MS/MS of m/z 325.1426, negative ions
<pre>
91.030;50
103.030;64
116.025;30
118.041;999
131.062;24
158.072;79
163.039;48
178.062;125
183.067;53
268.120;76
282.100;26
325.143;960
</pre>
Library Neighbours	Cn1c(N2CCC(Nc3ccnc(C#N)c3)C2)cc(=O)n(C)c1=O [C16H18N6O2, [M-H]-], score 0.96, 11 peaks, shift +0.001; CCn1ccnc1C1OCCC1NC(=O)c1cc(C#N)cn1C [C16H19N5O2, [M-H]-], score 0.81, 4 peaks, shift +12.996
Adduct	[M-H]-
Candidate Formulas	C10H24Cl2N8 (-0.7 ppm), C16H18N6O2 (+2.3 ppm), C11H19ClN10 (+4.9 ppm), C9H23N6O5P (+9.6 ppm); 48 CHNOPSFCl formulas within 10 ppm
Formula	C16H18N6O2
Smiles	c1c(N2CCC(Nc3ccc(C#N)nc3)C2)n(C)c(=O)n(C)c1=O
Instrument	Bruker timsTOF Pro 2
Collision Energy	20/40/60 eV combined
Ccs	182.3
